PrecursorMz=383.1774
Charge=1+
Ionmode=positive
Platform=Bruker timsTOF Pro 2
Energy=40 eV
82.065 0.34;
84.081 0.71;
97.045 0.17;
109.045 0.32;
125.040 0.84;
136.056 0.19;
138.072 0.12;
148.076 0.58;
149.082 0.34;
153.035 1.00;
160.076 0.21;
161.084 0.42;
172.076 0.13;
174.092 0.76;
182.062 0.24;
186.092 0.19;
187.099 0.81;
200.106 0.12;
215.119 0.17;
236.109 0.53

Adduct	[M+H]+
Formula	C22H23FN2O3
Rdbe	12
Smiles	COc1ccc2[nH]cc(C3CCN(C(C(=O)O)c4ccccc4F)CC3)c2c1
